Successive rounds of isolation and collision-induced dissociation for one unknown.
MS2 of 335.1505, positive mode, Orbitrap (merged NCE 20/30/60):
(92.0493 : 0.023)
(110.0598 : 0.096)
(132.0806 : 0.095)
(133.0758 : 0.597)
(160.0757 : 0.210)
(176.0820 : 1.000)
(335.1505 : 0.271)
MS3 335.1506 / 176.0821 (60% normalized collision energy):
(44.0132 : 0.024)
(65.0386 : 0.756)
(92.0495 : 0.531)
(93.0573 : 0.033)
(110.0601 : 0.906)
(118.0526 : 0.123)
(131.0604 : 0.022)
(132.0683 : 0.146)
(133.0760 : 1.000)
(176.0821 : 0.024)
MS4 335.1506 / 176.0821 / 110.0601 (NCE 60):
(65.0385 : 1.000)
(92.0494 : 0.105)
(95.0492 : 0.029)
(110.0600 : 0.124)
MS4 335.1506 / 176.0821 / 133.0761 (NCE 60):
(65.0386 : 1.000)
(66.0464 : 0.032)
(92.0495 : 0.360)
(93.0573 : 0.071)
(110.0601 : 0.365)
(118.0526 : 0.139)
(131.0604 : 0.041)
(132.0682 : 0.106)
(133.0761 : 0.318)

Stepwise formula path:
C19H19N4O2+, minus C10H9NO gives C9H10N3O+, minus CHNO gives C8H9N2+
Which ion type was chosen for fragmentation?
[M+H]+
Anyone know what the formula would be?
C19H18N4O2
Can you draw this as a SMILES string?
Cc1ccc2ncc(C(=O)NC(C)c3ccc4c(c3)CC(=O)N4)n2c1
